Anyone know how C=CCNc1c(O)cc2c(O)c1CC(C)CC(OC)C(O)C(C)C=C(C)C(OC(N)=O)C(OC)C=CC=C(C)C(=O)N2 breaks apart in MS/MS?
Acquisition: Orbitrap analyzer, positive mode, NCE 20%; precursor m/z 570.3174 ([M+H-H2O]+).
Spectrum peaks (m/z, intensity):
# INTERMEDIATE (5-30%)
159.1166	230.1185	260.1282	404.2112	436.2372	445.2485
# DOMINANT (>30%)
468.2627	477.2760	486.2731	509.3018
